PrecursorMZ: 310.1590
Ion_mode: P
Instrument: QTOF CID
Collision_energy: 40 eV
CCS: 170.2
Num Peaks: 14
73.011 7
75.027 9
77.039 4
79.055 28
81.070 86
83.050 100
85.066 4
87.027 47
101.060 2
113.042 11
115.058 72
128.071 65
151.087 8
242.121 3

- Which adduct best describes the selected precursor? [M+H]+
- Fragment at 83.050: C5H7O+
- What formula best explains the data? C15H23N3O2S
- Sum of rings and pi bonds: 6
- Substructure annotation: amide, thioether, pyrazole
- Which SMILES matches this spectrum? CCSC1(CNC(=O)C2OCCC2Cn2cccn2)CC1
